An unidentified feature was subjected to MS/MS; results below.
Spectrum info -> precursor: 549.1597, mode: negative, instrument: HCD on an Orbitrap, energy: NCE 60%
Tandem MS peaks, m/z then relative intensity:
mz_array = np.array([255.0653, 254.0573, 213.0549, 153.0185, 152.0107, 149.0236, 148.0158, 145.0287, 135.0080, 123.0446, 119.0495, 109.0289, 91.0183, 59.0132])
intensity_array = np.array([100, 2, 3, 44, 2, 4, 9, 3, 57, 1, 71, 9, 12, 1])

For [M-H]- the neutral molecule weighs 549.1597 + 1.0073 = 550.1670.
Formula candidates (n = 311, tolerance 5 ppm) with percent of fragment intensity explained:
C25H33F3O6S2 -0.2 ppm, 100%
C19H27FN6O12 -0.2 ppm, 100%
C23H22N10O7 -0.6 ppm, 100%
C26H30O13 -3.0 ppm, 100%
Result: C26H30O13 (-3.0 ppm, RDBE 12). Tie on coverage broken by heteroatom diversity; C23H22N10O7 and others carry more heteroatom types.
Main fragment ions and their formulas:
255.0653 C15H11O4-, loss of C11H18O9
153.0185 C7H5O4-, loss of C19H24O9
148.0158 C8H4O3-, loss of C18H25O10
135.0080 C7H3O3-, loss of C19H26O10
119.0495 C8H7O-, loss of C18H22O12
109.0289 C6H5O2-, loss of C20H24O11
91.0183 C6H3O-, loss of C20H26O12
Structural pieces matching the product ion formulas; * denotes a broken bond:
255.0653 *Oc1ccc(C(=O)C=Cc2ccc(O)cc2)c(O)c1
135.0080 *Oc1ccc(C(*)=O)c(O)c1
119.0495 *C=Cc1ccc(O)cc1
109.0289 *Oc1ccc(*)c(O)c1
The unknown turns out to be Licraside; its formula is C26H30O13 and its SMILES is O=C(C=Cc1ccc(O)cc1)c1ccc(OC2OC(CO)C(O)C(O)C2OC2OCC(O)(CO)C2O)cc1O.
NP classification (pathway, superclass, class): Shikimates and Phenylpropanoids; Flavonoids
Genus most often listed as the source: Glycyrrhiza
